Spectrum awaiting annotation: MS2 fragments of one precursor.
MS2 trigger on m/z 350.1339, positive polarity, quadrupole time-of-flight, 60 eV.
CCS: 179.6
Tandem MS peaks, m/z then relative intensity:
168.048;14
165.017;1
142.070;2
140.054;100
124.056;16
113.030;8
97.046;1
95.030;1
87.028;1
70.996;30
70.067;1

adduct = [M+H]+
neutral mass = 349.1260
formula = C17H20FN3O2S
smiles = c1(C)nc(CCC)sc1C(=O)N(CCC(N)=O)c1ccc(F)cc1
